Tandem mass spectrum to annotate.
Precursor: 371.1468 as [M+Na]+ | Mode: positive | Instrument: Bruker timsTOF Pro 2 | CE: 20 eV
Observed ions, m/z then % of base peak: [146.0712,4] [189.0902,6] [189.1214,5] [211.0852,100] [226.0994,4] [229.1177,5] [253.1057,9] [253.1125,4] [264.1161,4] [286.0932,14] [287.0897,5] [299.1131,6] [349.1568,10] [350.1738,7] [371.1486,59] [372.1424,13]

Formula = C20H20N4O2
Smiles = O=C1CCCN1c1ccc(NCc2noc(Cc3ccccc3)n2)cc1
